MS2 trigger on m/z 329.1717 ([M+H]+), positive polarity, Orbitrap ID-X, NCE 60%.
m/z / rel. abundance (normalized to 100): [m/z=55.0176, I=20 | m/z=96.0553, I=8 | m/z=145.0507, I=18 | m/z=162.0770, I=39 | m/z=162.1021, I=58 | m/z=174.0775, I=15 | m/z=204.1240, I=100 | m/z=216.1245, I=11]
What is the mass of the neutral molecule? 328.1648. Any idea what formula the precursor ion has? C16H21N6O2+. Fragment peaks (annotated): 204.1240 C10H14N5+, 162.1021 C9H12N3+, 162.0770 C7H8N5+, 145.0507 C7H5N4+, 55.0176 C3H3O+. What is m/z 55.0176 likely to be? C3H3O+. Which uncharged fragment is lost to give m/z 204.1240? C6H7NO2. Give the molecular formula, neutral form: C16H20N6O2. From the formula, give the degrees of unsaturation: 10. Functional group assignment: amide, pyrazole, pyrimidine. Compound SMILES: CC(C)c1cc(NC(=O)C2CN(C(C)=O)C2)n(-c2ncccn2)n1.
